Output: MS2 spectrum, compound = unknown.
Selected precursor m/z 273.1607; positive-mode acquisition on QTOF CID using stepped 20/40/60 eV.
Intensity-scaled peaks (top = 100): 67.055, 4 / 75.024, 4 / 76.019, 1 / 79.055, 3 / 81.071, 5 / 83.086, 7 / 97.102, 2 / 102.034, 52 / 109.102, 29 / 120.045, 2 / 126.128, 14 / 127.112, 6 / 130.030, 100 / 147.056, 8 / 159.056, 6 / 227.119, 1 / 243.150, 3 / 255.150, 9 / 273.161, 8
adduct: [M+H]+
formula: C16H20N2O2
smiles: c1cc(C(=O)NCC2CCOC2C(C)C)ccc1C#N
